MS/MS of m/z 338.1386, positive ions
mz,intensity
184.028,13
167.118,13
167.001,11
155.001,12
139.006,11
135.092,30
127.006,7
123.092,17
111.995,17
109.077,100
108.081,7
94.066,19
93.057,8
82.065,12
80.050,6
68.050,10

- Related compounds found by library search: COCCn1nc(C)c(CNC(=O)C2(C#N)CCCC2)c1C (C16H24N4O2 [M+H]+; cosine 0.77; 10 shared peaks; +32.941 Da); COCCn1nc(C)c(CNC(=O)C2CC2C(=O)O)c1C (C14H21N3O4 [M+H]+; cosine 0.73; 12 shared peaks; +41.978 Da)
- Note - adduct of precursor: [M+H]+
- Deduce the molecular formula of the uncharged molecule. C15H20ClN5O2
- Which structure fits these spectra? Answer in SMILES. COCCn1nc(C)c(CNc2ncc(C(N)=O)cc2Cl)c1C
- Which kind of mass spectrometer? Bruker timsTOF Pro 2
- Energy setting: 60 eV
- Collision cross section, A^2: 181.5
